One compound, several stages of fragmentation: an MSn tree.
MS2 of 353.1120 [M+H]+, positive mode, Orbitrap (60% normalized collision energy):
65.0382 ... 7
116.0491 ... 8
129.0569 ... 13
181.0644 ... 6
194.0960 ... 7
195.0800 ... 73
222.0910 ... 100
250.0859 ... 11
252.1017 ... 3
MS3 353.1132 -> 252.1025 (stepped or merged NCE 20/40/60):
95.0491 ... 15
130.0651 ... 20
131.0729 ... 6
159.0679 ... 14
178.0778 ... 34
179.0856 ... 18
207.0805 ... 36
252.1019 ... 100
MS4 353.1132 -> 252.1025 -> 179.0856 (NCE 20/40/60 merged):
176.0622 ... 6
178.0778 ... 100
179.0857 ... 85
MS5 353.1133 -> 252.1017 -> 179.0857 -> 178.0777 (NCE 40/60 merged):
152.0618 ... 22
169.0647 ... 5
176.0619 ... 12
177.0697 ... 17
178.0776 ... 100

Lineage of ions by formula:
C19H17N2O5+ -(C3H3NO3)-> C16H14NO2+
formula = C19H16N2O5
class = Amino acids, peptides, and analogues
name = Roxadustat
smiles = c1(C)nc(C(=O)NCC(=O)O)c(O)c2ccc(Oc3ccccc3)cc12
